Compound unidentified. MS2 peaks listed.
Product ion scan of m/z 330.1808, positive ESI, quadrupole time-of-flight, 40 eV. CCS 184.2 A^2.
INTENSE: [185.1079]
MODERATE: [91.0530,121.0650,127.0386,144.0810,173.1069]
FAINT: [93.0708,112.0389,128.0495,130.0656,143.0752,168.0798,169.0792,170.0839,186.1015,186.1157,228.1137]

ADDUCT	[M+H]+
NEUTRAL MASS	329.1739
PRECURSOR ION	C18H24N3O3+
FRAGMENTS	121.0650 C8H9O+
FORMULA	C18H23N3O3
RDBE	9
GROUPS	amide; methoxy; benzene ring; piperidine; pyrazole
NAME	4-[(2-methoxyphenyl)methoxy]-1-(5-methyl-1H-pyrazole-4-carbonyl)piperidine
SMILES	c1(C(=O)N2CCC(OCc3ccccc3OC)CC2)cn[nH]c1C
